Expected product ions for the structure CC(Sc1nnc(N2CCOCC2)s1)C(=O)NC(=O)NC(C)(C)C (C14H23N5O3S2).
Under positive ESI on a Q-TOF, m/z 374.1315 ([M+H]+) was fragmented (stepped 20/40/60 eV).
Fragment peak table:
301.043, 100 "C10H13N4O3S2+" / 154.098, 34 / 258.037, 34 "C9H12N3O2S2+" / 113.071, 30 "C5H9N2O+" / 182.093, 15 / 275.064, 14 "C9H15N4O2S2+" / 130.033, 13 / 230.042, 12 "C8H12N3OS2+"
CCS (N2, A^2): 192.9
